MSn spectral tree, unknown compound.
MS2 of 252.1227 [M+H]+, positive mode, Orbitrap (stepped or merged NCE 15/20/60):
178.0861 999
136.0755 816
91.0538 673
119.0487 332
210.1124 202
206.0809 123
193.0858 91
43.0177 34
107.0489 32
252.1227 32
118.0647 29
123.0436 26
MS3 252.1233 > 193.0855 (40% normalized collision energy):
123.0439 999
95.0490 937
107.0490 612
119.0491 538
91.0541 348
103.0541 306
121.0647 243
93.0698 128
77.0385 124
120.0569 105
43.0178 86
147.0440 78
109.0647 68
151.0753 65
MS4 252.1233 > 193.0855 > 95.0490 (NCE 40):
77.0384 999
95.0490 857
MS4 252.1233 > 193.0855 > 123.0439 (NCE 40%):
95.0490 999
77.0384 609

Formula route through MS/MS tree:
C13H18NO4+ -(C2H5NO)-> C11H13O3+ -(C5H6O2)-> C6H7O+
What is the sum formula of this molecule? C13H17NO4
In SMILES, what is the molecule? CCOC(=O)C(Cc1ccc(O)cc1)NC(C)=O
